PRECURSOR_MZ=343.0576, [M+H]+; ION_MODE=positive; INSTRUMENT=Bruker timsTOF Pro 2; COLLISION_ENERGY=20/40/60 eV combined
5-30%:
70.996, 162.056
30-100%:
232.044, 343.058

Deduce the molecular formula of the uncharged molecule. C17H14N2O2S2. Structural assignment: COC(=O)c1cccc(-c2nc(CSc3ccccn3)cs2)c1.
